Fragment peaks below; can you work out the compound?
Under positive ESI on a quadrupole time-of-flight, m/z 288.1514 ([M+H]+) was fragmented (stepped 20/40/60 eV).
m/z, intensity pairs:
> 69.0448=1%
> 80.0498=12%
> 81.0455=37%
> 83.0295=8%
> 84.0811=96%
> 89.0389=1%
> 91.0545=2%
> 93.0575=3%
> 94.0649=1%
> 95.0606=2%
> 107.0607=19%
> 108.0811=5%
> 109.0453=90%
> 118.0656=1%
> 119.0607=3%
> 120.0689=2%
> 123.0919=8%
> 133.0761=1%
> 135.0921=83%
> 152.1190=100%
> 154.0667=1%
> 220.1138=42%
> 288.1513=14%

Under [M+H]+, neutral M equals 288.1514 - 1.0073 = 287.1441 Da.
Accurate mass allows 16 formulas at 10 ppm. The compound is C16H18FN3O (+2.6 ppm, 9 rings plus double bonds).
Product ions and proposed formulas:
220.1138 C13H15FNO+, loss of C3H4N2
135.0921 C8H11N2+, loss of C8H8FNO
123.0919 C7H11N2+, loss of C9H8FNO
119.0607 C7H7N2+, loss of C9H12FNO
109.0453 C7H6F+, loss of C9H13N3O; fluorobenzyl
108.0811 C7H10N+, loss of C9H9FN2O
107.0607 C6H7N2+, loss of C10H12FNO
84.0811 C5H10N+, loss of C11H9FN2O; tetrahydropyridinium (piperidine type)
80.0498 C5H6N+, loss of C11H13FN2O
Fragments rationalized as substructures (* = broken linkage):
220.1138 *C1CCCCN1C(=O)Cc1ccc(F)cc1
135.0921 *CCCCC(*)c1cn[nH]c1
123.0919 *CCCC(*)c1cn[nH]c1
119.0607 *CCCC(*)c1cn[nH]c1
Which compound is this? 2-(4-fluorophenyl)-1-[2-(1H-pyrazol-4-yl)piperidin-1-yl]ethan-1-one, C16H18FN3O, SMILES O=C(Cc1ccc(F)cc1)N1CCCCC1c1cn[nH]c1.
